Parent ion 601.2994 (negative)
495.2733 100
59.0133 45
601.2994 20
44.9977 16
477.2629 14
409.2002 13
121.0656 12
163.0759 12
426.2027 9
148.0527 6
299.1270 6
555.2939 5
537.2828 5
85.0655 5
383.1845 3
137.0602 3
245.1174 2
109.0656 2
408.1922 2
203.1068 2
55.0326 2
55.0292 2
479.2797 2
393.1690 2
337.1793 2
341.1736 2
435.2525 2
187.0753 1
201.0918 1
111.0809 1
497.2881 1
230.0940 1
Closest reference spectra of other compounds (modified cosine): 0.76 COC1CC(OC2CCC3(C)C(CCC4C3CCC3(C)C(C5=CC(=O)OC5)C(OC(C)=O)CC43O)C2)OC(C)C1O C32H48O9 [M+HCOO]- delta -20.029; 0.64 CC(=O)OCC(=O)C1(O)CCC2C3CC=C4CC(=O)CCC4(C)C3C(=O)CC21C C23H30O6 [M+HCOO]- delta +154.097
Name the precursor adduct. [M+HCOO]-
Q: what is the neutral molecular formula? C32H44O8
What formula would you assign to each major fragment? 495.2733 C30H39O6-, 477.2629 C30H37O5-, 409.2002 C25H29O5-, 59.0133 C2H3O2-, 44.9977 CHO2-
Q: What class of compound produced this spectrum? Cucurbitacins
Biosynthetic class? Terpenoids; Triterpenoids
Compound: Cucurbitacin E
Putative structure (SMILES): CC(=O)OC(C)(C)C=CC(=O)C(C)(O)C1C(O)CC2(C)C3CC=C4C(C=C(O)C(=O)C4(C)C)C3(C)C(=O)CC12C
Most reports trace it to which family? Cucurbitaceae
MS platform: Orbitrap ID-X, MSn scans merged into one pseudo-MS2
Energy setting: merged NCE 15/20/30/40/60
